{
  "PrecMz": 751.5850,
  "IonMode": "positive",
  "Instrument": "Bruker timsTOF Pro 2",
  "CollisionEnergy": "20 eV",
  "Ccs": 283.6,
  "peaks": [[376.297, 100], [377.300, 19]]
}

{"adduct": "[2M+H]+", "formula": "C22H37N3O2", "fragments": "376.297 C22H38N3O2+"}
